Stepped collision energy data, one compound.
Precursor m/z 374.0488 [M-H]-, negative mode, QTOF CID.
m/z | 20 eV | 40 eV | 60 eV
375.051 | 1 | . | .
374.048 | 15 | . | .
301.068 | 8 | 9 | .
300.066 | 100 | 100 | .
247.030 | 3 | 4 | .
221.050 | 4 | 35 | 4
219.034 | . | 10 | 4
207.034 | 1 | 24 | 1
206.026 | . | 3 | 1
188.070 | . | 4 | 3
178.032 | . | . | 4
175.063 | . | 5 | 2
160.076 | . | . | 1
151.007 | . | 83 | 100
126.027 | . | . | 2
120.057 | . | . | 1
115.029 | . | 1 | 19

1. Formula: C16H14ClN5O2S
2. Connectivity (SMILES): Cc1nc2nc(SCC(=O)Nc3cccc(Cl)c3)[nH]c(=O)c2nc1C
